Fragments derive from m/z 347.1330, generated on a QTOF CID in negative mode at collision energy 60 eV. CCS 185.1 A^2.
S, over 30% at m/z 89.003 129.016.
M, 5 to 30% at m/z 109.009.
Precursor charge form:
[M-H]-
What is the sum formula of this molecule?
C17H18F2N4O2
Product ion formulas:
129.016 C6H3F2O-; 89.003 C6HO-
Connectivity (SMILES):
Cc1cc(N2CCC(NC(=O)c3c(O)cc(F)cc3F)CC2)ncn1
Title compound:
2,4-difluoro-6-hydroxy-N-[1-(6-methylpyrimidin-4-yl)piperidin-4-yl]benzamide
